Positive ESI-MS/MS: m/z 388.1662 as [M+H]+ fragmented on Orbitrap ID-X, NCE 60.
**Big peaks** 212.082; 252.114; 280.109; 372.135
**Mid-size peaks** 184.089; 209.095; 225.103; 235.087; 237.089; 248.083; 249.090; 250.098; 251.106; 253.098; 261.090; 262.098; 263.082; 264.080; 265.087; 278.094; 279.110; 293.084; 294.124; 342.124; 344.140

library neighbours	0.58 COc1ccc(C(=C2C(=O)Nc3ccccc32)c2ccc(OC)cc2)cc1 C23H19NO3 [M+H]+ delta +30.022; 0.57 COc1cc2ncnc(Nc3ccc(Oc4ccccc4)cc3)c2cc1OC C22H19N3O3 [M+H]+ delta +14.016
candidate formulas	C23H21N3O3 (+1.6 ppm), C16H31Cl2NO5 (+2.6 ppm), C15H25F4N3O2S (-3.7 ppm), C14H26N7O2PS (-4.4 ppm); 51 CHNOPSFCl formulas within 5 ppm
formula	C23H21N3O3
fragments	372.135 C22H18N3O3+, 344.140 C21H18N3O2+, 294.124 C17H16N3O2+, 280.109 C16H14N3O2+, 278.094 C16H12N3O2+, 263.082 C16H11N2O2+, 252.114 C15H14N3O+, 250.098 C15H12N3O+
rdbe	15
smiles	c1nc(Nc2ccc(Oc3ccccc3)cc2C)c2cc(OC)c(OC)cc2n1
name	APS-2-79
